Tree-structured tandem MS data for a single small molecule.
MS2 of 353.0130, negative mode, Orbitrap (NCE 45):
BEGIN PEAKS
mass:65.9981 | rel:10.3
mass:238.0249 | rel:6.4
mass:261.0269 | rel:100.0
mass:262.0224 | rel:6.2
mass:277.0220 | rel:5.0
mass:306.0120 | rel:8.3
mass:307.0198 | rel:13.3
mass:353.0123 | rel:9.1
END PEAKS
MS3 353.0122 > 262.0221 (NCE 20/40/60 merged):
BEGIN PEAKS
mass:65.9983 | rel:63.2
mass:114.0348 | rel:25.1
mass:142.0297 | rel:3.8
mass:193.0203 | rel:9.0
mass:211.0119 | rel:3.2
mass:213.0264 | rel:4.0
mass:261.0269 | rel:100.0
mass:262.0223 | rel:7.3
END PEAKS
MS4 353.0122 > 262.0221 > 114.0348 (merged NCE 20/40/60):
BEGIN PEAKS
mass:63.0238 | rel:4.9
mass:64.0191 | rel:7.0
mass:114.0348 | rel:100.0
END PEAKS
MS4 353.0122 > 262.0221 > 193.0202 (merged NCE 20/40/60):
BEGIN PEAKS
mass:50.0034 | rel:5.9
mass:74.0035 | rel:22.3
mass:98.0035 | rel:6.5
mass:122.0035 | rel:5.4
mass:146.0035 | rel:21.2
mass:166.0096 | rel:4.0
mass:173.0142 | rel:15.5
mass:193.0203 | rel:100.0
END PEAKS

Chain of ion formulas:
C13H4F3N4O5- -(CHNO4)-> C12H3F3N3O-
What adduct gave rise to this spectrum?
[M-H]-
So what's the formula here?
C13H5F3N4O5
Structure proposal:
N#Cc1c(C(F)(F)F)c([N+](=O)[O-])c(-c2cccc([N+](=O)[O-])c2)[nH]c1=O
Proper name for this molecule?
SynuClean-D
